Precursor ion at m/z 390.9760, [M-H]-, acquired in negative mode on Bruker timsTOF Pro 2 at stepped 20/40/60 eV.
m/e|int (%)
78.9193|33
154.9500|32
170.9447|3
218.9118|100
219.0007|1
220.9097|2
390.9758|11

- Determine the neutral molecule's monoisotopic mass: 391.9830
- What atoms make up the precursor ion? C16H12BrN2O3S-
- Which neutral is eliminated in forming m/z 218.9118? C10H8N2O
- What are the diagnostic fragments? 78.9193 = bromide
- Proposed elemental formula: C16H13BrN2O3S
- How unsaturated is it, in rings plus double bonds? 11
- Proposed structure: Cc1noc(-c2ccccc2)c1NS(=O)(=O)c1ccc(Br)cc1
